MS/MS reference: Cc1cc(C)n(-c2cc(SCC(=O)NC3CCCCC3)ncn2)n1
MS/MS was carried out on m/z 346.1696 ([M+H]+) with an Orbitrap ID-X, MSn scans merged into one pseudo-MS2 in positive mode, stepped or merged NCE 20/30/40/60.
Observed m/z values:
247.065	100	C11H11N4OS+
109.076	79
219.070	37	C10H11N4S+
95.990	24	C4H2NS+
192.059	19	C9H10N3S+
136.087	9
68.049	7	C4H6N+
346.169	5	C17H24N5OS+
79.054	5	C6H7+
42.034	5	C2H4N+
166.043	4	C7H8N3S+
139.032	4
82.065	3	C5H8N+
41.039	2	C3H5+
178.043	2	C8H8N3S+
80.049	2	C5H6N+
